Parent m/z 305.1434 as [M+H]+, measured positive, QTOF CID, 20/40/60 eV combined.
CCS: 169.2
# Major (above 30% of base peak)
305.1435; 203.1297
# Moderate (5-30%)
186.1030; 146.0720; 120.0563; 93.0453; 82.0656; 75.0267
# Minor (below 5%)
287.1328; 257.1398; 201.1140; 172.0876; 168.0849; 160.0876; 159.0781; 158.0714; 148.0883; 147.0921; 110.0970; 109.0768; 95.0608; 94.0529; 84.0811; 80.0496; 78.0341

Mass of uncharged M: 304.1358. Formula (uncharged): C15H20N4OS. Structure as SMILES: CSC(C)C(=O)N1CCC(c2nnc3ccccn23)CC1.
